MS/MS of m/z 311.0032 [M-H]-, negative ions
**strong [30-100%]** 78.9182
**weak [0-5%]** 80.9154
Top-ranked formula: C12H13BrN2O3. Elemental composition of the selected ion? C12H12BrN2O3-. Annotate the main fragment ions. 78.9182 Br-. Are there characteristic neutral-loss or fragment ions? 78.9182 = bromide. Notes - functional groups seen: carboxylic acid; amide; pyridine; pyrrolidine; aryl bromide. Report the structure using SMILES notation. CC1(C(=O)O)CCN(C(=O)c2ccncc2Br)C1. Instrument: Bruker timsTOF Pro 2. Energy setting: 60 eV. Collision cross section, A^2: 234.1.
